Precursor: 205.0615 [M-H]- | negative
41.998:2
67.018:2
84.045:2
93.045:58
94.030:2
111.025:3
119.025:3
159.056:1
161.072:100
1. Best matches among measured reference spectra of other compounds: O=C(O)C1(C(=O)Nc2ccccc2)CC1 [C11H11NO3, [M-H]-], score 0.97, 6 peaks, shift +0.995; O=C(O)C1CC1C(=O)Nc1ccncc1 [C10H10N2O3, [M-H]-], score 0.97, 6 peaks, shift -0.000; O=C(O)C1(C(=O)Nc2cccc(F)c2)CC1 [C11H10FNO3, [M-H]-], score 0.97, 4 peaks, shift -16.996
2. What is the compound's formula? C10H10N2O3
3. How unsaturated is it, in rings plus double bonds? 7
4. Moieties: carboxylic acid; amide; pyridine
5. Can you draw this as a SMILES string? C1CC1C(=O)Nc1cc(C(=O)O)ccn1
6. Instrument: Orbitrap ID-X
7. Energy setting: NCE 30%
